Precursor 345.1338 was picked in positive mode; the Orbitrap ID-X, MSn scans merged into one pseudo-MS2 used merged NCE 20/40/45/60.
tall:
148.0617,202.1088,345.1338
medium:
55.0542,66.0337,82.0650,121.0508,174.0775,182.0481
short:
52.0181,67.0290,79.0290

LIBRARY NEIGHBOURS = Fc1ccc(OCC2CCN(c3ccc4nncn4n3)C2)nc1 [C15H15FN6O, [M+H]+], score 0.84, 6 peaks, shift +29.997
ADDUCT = [M+H]+
NEUTRAL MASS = 344.1265
FORMULA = C15H17ClN8
SMILES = CN(c1ncc(Cl)cn1)C1CCN(c2ccc3nncn3n2)CC1
